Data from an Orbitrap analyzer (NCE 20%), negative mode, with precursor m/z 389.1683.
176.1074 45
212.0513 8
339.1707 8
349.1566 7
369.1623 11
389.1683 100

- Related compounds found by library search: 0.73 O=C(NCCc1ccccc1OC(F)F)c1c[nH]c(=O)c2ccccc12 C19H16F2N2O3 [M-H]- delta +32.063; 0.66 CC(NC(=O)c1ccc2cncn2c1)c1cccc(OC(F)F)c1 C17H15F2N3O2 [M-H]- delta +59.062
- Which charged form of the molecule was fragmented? [M-H]-
- Formulas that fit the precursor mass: C15H32ClFN2O4S (+0.1 ppm), C21H24F2N2O3 (+0.2 ppm), C16H27F5N2OS (-2.2 ppm), C15H30Cl2F2N4O (-2.3 ppm); 51 CHNOPSFCl formulas within 5 ppm
- What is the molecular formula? C21H24F2N2O3
- Can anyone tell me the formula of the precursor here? C21H23F2N2O3-
- What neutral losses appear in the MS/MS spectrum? FH (hydrogen fluoride) to 369.1623
- SMILES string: CC(NC(=O)N1CCC(c2ccc(O)cc2)CC1)c1cccc(OC(F)F)c1
